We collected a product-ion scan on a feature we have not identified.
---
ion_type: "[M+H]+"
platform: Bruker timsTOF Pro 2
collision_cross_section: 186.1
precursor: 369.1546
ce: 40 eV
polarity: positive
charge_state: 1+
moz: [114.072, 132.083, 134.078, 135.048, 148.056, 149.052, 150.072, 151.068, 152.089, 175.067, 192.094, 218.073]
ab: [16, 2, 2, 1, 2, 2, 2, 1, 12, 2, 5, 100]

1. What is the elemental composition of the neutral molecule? C17H19F3N4O2
2. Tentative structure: Cc1cc(NC(=O)N2CCC(F)(F)C(CO)C2)nn1-c1cccc(F)c1
